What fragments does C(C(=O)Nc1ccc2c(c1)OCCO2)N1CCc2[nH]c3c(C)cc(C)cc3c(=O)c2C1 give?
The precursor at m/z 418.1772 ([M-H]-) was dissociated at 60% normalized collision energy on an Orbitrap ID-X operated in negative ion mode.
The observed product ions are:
SHORT (≤ 5 %): 185.0838 224.0944 225.1024. MEDIUM (5–30 %): 122.0241 149.0111 150.0188 177.0661 200.1072 212.1072 227.1182 239.1181. TALL (> 30 %): 179.0453 186.0915 198.0915 207.0765 241.1337.
